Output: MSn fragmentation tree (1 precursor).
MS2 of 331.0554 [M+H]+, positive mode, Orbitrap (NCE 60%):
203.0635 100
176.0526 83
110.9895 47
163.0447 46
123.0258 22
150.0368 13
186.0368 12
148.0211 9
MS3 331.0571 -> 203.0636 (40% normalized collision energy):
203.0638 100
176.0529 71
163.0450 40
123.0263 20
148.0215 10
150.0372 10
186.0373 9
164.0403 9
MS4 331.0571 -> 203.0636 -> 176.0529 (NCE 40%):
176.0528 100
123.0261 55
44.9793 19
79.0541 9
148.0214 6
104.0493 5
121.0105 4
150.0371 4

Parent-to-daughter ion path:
C16H15N2O2S2+ -(C5H4O2S)-> C11H11N2S+ -(CHN)-> C10H10NS+
FORMULA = C16H14N2O2S2
SMILES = Cc1cccc2sc(N3CC(OC(=O)c4ccsc4)C3)nc12
